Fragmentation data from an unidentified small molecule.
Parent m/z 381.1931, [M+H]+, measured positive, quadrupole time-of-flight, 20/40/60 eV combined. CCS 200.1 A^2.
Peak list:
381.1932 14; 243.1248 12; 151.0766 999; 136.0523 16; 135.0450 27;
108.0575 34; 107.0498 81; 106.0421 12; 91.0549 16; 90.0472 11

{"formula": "C21H24N4O3", "smiles": "COc1ccc(Cn2ncc(C)c2NC(=O)c2cccn2C2CC2)cc1OC"}
